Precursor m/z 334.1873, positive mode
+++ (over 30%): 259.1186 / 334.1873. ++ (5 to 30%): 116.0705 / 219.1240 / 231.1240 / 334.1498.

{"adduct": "[M+H]+", "formula": "C16H23N5O3", "smiles": "CCc1cc(=O)n(CC(=O)NCCOC)c(-n2nc(C)cc2C)n1", "instrument": "Orbitrap ID-X", "collision_energy": "NCE 20%"}
